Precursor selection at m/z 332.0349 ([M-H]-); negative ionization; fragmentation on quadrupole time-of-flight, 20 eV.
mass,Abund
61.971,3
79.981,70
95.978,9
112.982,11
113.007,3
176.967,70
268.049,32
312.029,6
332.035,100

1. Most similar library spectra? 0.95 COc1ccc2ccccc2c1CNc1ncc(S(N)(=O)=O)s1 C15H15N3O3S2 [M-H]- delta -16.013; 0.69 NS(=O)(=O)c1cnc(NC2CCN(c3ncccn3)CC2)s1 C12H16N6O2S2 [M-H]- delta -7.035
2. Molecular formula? C12H13F2N3O2S2
3. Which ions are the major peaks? 312.029 C12H11FN3O2S2-; 176.967 C3H3N3O2S2-; 95.978 C3N2S-; 79.981 H2NO2S-
4. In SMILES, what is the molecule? c1(S(N)(=O)=O)cnc(NC(CC)c2cc(F)ccc2F)s1
